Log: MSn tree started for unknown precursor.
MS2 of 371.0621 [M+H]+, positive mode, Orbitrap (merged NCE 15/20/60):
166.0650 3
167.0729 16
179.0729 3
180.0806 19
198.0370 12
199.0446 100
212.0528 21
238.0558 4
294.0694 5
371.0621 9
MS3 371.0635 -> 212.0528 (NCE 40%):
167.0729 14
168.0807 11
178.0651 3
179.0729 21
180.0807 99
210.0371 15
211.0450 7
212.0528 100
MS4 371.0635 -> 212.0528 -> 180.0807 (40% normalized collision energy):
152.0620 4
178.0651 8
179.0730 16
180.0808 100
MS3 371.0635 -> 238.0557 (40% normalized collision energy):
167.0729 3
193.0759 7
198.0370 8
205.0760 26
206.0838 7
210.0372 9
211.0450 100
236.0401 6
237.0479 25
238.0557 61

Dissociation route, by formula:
C17H15N4O2S2+ -(C4H5N3O2S)-> C13H10NS+ -(S)-> C13H10N+
Formula	C17H14N4O2S2
Smiles	NC(=O)CSc1nnc(CN2c3ccccc3Sc3ccccc32)o1
Name	2-{[5-(10H-phenothiazin-10-ylmethyl)-1,3,4-oxadiazol-2-yl]sulfanyl}acetamide
